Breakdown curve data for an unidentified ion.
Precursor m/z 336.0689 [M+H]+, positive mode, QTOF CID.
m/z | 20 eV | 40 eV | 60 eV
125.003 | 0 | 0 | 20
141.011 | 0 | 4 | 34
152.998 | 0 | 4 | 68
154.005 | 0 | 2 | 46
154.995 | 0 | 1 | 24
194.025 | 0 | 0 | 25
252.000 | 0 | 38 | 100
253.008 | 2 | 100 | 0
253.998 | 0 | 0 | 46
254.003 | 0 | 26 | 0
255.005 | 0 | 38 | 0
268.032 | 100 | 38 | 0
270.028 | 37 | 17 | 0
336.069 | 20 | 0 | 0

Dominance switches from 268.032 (C11H11ClN3OS+) to 252.000 (C10H7ClN3OS+) across the collision energy range.
Fragments	268.032 C11H11ClN3OS+; 253.008 C10H8ClN3OS+; 252.000 C10H7ClN3OS+; 141.011 C7H6ClO+
Formula	C14H14ClN5OS
Name	3-(5-chloro-2-methoxyphenyl)-5-{[2-(1H-pyrazol-1-yl)ethyl]sulfanyl}-4H-1,2,4-triazole
Smiles	COc1ccc(Cl)cc1-c1nnc(SCCn2cccn2)[nH]1
